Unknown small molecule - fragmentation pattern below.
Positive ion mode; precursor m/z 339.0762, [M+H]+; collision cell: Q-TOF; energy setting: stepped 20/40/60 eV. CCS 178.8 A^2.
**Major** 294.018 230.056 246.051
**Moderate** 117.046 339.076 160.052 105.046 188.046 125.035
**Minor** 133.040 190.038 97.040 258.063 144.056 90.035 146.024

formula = C13H14N4O5S
smiles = Cc1nc(Cn2c(=O)oc3cc(S(=O)(=O)N(C)C)ccc32)no1
name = N,N-dimethyl-3-[(5-methyl-1,2,4-oxadiazol-3-yl)methyl]-2-oxo-2,3-dihydro-1,3-benzoxazole-6-sulfonamide
